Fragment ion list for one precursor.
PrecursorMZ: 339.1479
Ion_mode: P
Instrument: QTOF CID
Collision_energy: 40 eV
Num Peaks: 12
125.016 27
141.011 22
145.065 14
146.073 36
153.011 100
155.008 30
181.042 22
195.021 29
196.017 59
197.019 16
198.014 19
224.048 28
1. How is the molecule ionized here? [M+H]+
2. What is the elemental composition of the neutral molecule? C17H23ClN2O3
3. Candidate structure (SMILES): COC1(CNC(=O)N2CCC(Oc3ccccc3Cl)C2)CCC1
